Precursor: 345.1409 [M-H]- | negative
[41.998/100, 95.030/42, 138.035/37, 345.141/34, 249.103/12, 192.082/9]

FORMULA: C19H20F2N2O2
FRAGMENTS: 95.030 C6H4F-, 41.998 CNO-
DIAGNOSTIC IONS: 41.998 = cyanate
SMILES: CC(C)(CNC(=O)c1cccc(F)c1)CNC(=O)c1cccc(F)c1
INSTRUMENT: Orbitrap ID-X
COLLISION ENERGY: NCE 45
